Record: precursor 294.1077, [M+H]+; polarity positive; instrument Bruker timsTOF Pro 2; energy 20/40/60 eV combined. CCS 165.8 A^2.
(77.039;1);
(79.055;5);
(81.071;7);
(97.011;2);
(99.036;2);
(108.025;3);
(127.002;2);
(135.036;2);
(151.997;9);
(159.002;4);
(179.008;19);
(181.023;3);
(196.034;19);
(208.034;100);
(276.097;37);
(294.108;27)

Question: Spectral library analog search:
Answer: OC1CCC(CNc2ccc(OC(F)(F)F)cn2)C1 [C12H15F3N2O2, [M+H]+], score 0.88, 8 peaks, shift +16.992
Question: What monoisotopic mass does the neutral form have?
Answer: 293.0998
Question: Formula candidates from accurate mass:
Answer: C14H16FN3OS (+2.1 ppm), C13H15N3O5 (-2.5 ppm), C15H17FNO2P (+7.9 ppm); 35 CHNOPSFCl formulas within 10 ppm
Question: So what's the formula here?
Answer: C14H16FN3OS
Question: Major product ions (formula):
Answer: 276.097 C14H15FN3S+, 208.034 C9H7FN3S+, 196.034 C8H7FN3S+, 179.008 C8H4FN2S+, 159.002 C8H3N2S+, 81.071 C6H9+
Question: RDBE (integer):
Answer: 8
Question: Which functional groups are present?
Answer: alcohol, thiophene, pyrimidine, aryl fluoride
Question: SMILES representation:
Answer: OC1CCCC1CNc1ncc(F)c(-c2ccsc2)n1
